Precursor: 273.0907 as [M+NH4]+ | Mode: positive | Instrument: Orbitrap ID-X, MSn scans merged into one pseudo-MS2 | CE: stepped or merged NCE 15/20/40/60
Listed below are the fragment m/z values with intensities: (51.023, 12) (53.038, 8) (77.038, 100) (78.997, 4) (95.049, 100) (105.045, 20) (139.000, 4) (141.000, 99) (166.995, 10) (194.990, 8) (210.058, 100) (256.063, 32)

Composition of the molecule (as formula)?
C11H13NO4S
Contained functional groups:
carboxylic acid; sulfonamide; benzene ring; pyrrolidine
Canonical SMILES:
O=C(O)C1CCCN1S(=O)(=O)c1ccccc1
